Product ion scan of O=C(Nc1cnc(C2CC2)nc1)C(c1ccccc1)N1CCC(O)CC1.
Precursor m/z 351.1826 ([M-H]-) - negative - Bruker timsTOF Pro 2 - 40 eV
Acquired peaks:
dominant (>30%): m/z 134.0723 [C7H8N3-], 250.0979 [C15H12N3O-]
intermediate (5-30%): m/z 132.0813 [C9H10N-], 351.1837 [C20H23N4O2-]
minor (<5%): m/z 77.0400 [C6H5-], 107.0618 [C6H7N2-], 160.0494
